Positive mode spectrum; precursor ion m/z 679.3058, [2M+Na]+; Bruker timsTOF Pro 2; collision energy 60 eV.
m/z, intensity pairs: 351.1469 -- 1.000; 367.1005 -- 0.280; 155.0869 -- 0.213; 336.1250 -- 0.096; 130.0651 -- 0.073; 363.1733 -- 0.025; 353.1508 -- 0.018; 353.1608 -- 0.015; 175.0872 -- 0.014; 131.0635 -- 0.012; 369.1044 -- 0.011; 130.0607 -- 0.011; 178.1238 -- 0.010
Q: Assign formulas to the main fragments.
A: 351.1469 C22H20N2NaO+, 155.0869 C12H11+, 130.0651 C9H8N+
Q: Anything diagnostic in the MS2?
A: 130.0651 = indolylmethyl (quinolinium)
Q: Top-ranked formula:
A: C22H20N2O
Q: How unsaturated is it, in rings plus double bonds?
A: 14
Q: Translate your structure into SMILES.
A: O=C(Cc1c[nH]c2ccccc12)NC(C)c1ccc2ccccc2c1
